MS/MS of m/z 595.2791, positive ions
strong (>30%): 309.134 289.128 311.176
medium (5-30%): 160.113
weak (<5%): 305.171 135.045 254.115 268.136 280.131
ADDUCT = [2M+Na]+
FORMULA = C12H19FN4O3
SMILES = C(=O)(COCc1nc(C)no1)N1CCNCC(C)(F)C1
INSTRUMENT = Bruker timsTOF Pro 2
COLLISION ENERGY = 20/40/60 eV combined
CCS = 233.3
